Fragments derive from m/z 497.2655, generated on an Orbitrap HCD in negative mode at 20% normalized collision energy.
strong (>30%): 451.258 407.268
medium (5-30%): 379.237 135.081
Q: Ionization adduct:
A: [M+HCOO]-
Q: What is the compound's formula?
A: C27H36N2O4
Q: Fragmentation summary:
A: 135.081 C9H11O-
Q: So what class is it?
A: Piperidines / Phenylpiperidines
Q: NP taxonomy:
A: Terpenoids > Diterpenoids
Q: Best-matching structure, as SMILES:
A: CCOc1cc(CC(=O)NC(CC(C)C)c2ccccc2N2CCCCC2)ccc1C(=O)O
Q: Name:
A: Repaglinide
Q: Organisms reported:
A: Salvia regla
